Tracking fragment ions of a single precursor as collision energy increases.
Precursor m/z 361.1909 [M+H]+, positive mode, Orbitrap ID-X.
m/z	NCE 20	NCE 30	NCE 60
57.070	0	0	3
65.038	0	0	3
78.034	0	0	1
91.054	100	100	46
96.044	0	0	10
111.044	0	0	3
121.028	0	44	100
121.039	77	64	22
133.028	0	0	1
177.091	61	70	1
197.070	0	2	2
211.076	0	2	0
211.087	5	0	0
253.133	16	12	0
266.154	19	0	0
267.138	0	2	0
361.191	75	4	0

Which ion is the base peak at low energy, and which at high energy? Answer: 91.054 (C7H7+) and 121.028 (C7H5O2+), respectively.
What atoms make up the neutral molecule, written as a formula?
C23H24N2O2
Enter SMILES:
CC(C)COc1ccc(C(=O)N(Cc2ccccc2)c2ccccn2)cc1
